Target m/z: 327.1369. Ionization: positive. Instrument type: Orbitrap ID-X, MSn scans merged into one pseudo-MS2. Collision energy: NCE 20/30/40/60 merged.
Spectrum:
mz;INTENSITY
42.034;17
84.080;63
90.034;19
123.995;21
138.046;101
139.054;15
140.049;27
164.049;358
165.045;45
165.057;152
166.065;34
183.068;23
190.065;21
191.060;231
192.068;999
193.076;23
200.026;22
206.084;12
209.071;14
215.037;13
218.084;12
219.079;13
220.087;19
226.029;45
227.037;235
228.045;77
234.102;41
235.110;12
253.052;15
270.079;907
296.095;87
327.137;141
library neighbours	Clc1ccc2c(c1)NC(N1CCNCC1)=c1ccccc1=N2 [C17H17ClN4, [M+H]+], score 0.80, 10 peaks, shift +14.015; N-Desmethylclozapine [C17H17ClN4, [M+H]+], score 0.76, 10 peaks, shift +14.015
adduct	[M+H]+
neutral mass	326.1298
formula	C18H19ClN4
fragments	270.079 C15H13ClN3+, 192.068 C13H8N2+, 164.049 C12H6N+
class	Organoheterocyclic compounds > Benzodiazepines > Dibenzodiazepines
groups	tertiary amine, aniline nitrogen, benzene ring, piperazine, aryl chloride
smiles	C1CN(C)CCN1C1=Nc2cc(Cl)ccc2Nc2ccccc21
name	clozapine
